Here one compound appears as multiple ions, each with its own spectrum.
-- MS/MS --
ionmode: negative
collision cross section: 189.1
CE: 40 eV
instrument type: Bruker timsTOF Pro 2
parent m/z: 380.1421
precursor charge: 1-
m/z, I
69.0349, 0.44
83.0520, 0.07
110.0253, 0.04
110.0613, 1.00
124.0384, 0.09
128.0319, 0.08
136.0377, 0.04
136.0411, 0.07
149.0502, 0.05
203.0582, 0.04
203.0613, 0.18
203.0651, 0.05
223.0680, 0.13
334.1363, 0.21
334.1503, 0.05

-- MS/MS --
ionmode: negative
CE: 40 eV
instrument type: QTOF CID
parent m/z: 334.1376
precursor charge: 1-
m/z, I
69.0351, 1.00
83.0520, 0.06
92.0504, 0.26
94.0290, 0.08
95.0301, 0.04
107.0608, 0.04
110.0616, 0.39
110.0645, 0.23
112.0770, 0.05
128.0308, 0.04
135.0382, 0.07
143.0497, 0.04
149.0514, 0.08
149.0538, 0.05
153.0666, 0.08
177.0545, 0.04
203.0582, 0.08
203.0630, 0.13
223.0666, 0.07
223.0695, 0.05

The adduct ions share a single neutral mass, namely 335.1439 from 380.1421 as [M+HCOO]-, 335.1449 from 334.1376 as [M-H]-.
1. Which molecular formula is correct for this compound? C17H19F2N3O2
2. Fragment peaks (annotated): from the [M+HCOO]- precursor, 334.1363 C17H18F2N3O2-; 128.0319 C6H4F2N-; 124.0384 C6H6NO2-; 110.0613 C6H8NO-; 69.0349 C4H5O-
3. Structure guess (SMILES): Cc1noc(C)c1CC(=O)NC1CCN(c2ccc(F)cc2F)C1
4. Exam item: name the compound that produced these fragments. N-[1-(2,4-difluorophenyl)pyrrolidin-3-yl]-2-(3,5-dimethyl-1,2-oxazol-4-yl)acetamide
